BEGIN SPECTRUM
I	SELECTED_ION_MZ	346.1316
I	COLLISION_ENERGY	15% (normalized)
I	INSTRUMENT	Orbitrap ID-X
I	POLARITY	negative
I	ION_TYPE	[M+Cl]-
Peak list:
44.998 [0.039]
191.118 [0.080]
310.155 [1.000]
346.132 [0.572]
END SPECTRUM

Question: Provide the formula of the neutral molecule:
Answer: C18H21N3O2
Question: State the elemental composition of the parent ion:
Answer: C18H21ClN3O2-
Question: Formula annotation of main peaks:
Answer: 310.155 C18H20N3O2-
Question: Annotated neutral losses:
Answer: ClH (hydrogen chloride) to 310.155
Question: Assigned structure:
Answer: CC(C)(C)N(NC(=O)Nc1ccccc1)C(=O)c1ccccc1
